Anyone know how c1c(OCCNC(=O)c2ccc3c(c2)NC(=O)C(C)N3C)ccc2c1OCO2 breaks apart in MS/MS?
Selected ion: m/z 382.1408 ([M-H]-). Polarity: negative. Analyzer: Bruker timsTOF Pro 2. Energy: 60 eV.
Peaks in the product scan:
```text
	m=108.022 i=34
	m=109.030 i=5 C6H5O2-
	m=137.025 i=5 C7H5O3-
	m=145.040 i=3 C8H5N2O-
	m=170.035 i=13 C9H4N3O-
	m=174.080 i=3 C10H10N2O-
	m=182.072 i=11 C11H8N3-
	m=184.052 i=39 C10H6N3O-
	m=186.066 i=5 C10H8N3O-
	m=194.072 i=6
	m=196.088 i=5
	m=200.082 i=16 C11H10N3O-
	m=214.063 i=100 C11H8N3O2-
	m=214.100 i=8 C12H12N3O-
	m=224.082 i=6
	m=244.110 i=5 C13H14N3O2-
```
Ion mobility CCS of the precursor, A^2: 186.4
